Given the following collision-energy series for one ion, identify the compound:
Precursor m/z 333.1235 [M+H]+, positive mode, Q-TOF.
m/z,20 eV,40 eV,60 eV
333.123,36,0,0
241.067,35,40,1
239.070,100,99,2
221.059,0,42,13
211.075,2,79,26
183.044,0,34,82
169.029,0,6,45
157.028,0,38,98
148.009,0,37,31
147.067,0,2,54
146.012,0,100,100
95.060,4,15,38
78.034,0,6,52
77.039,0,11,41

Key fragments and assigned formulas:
239.070 C10H12ClN4O+, 221.059 C10H10ClN4+, 211.075 C9H12ClN4+, 183.044 C7H8ClN4+, 169.029 C6H6ClN4+, 157.028 C5H6ClN4+, 147.067 C7H7N4+, 95.060 C5H7N2+
What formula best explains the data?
C15H17ClN6O
Structure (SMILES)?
Nc1ncnc(N2CCCC(C(=O)Nc3ccccn3)C2)c1Cl
Name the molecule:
1-(6-amino-5-chloropyrimidin-4-yl)-N-(pyridin-2-yl)piperidine-3-carboxamide
